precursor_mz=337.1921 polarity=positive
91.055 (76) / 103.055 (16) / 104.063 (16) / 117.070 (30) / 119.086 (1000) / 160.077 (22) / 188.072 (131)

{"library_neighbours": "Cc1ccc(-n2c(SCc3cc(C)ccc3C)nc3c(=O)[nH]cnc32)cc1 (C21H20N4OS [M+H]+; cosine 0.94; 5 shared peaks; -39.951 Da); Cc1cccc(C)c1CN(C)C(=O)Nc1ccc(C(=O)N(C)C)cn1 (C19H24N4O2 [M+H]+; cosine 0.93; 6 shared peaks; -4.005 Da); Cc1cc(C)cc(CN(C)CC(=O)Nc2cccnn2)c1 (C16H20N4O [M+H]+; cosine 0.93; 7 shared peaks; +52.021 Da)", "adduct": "[M+H]+", "candidate_formulas": "C18H25FN2O3 (-0.3 ppm), C21H24N2O2 (+3.1 ppm), C13H29ClN6S (-4.4 ppm); 30 CHNOPSFCl formulas within 10 ppm", "formula": "C21H24N2O2", "groups": "amide; benzene ring", "smiles": "Cc1cccc(C)c1CN(C)C(=O)c1cccc(NC(=O)C2CC2)c1", "instrument": "Bruker timsTOF Pro 2", "collision_energy": "40 eV", "ccs": "186.5"}
